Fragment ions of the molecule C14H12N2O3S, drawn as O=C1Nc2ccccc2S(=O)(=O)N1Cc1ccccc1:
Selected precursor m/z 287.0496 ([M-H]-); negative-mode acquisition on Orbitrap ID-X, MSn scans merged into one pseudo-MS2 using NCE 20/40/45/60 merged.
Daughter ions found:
41.9983 14
63.9620 5
64.9698 5
92.0506 31
104.0381 2
118.0297 6
120.0455 100
132.0329 41
153.9963 2
181.9912 2
184.0068 9
287.0489 86
